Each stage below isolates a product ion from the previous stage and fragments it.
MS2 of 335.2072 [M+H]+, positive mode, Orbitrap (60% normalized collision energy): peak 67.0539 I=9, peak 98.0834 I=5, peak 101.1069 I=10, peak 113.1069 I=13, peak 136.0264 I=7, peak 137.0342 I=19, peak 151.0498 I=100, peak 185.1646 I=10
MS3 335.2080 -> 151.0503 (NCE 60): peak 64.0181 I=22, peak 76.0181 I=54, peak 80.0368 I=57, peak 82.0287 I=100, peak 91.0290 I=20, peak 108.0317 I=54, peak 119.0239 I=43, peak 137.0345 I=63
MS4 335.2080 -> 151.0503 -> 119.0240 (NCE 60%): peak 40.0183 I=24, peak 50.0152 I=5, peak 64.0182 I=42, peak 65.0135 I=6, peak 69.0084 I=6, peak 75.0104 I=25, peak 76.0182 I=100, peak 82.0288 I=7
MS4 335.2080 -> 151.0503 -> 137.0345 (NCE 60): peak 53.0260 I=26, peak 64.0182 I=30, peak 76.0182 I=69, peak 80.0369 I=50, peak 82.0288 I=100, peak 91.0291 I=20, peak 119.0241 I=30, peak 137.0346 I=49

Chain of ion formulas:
C17H27N4O3+ -(C10H20N2O)-> C7H7N2O2+ -(CH4O)-> C6H3N2O+
C17H27N4O3+ -(C10H20N2O)-> C7H7N2O2+ -(CH2)-> C6H5N2O2+
FORMULA	C17H26N4O3
SMILES	COc1cc(NC(=O)N2CCN(C3CCOCC3)CC2C)ccn1
